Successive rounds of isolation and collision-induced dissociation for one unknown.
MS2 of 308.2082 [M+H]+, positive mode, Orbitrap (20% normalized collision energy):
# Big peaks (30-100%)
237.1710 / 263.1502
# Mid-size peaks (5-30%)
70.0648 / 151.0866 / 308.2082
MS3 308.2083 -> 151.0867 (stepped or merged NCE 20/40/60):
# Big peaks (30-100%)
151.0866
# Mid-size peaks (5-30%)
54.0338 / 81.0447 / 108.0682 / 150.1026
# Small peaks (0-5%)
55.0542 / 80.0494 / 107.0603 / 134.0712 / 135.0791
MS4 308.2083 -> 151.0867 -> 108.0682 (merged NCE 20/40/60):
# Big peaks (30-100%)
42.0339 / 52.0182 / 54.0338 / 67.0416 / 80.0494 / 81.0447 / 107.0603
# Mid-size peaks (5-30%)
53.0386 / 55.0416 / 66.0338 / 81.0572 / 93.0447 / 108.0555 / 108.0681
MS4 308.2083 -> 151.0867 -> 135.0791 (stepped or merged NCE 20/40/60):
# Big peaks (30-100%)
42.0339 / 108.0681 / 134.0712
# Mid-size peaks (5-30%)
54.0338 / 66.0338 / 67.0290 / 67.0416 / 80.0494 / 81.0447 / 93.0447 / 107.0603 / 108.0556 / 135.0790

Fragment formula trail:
C15H26N5O2+ -(C7H15N3O)-> C8H11N2O+ -(C2H3O)-> C6H8N2+
1. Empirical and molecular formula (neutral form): C15H25N5O2
2. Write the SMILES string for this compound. CCNC(=O)N1CCC(NC(=O)c2cc(C(C)C)nn2C)C1
